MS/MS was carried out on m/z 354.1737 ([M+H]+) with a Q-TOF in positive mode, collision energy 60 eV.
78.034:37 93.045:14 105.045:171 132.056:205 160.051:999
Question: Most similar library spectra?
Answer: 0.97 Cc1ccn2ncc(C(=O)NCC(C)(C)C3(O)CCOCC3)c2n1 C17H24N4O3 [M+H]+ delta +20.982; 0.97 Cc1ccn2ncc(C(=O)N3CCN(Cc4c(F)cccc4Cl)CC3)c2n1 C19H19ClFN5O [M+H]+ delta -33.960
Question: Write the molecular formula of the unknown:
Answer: C19H20FN5O
Question: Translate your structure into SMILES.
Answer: c1(C(=O)N2CCC(Nc3ccccc3F)CC2)cnn2ccc(C)nc12
